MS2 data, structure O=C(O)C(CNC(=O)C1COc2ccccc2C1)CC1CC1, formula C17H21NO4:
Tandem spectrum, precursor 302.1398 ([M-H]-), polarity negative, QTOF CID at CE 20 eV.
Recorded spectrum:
m/z	Intensity	assignment
125.0605	3	C7H9O2-
133.0655	17	C9H9O-
142.0872	33	C7H12NO2-
146.0606	4	C9H8NO-
158.0603	3	C10H8NO-
176.0716	62	C10H10NO2-
302.1397	100	C17H20NO4-
